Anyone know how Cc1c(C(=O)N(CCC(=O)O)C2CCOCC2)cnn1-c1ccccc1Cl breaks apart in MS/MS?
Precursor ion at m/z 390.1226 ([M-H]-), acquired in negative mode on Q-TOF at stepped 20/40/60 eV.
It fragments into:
126.011 | 15% / 191.036 | 15% / 318.100 | 100% = C16H17ClN3O2- / 390.121 | 37% = C19H21ClN3O4-
CCS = 202.1
